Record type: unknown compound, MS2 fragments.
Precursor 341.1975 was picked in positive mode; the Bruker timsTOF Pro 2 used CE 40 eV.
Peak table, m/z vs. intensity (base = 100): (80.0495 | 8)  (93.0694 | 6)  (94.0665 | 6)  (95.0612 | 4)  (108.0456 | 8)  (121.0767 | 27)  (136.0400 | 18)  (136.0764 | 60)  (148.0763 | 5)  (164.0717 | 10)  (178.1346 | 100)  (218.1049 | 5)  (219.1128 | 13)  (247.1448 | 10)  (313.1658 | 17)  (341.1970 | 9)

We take [M+H]+, so the intact neutral weighs 341.1975 - 1.0073 = 340.1902 Da.
38 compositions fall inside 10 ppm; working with C19H24N4O2 (+0.9 ppm; RDBE 10).
Main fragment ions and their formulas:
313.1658 C17H21N4O2+, loss of ethylene (C2H4)
178.1346 C10H16N3+, loss of C9H9NO2
136.0764 C8H10NO+, loss of C11H15N3O
136.0400 C7H6NO2+, loss of C12H19N3
121.0767 C7H9N2+, loss of C12H16N2O2
Rough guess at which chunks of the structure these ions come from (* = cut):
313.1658 *Oc1cccc(CC(=O)N2CCN(c3ccncc3)C(C)C2)n1
178.1346 *N1CCN(c2ccncc2)C(C)C1
136.0764 *Cc1cccc(OCC)n1
136.0400 *Oc1cccc(CC(*)=O)n1
The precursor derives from 2-(6-ethoxypyridin-2-yl)-1-[3-methyl-4-(pyridin-4-yl)piperazin-1-yl]ethan-1-one (C19H24N4O2), SMILES CCOc1cccc(CC(=O)N2CCN(c3ccncc3)C(C)C2)n1.
